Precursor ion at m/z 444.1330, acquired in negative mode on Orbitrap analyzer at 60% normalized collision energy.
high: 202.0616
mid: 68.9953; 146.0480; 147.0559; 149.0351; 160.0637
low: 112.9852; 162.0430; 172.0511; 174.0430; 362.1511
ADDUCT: [M+HCOO]-
NEUTRAL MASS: 399.1350
FORMULA: C21H22ClN3O3
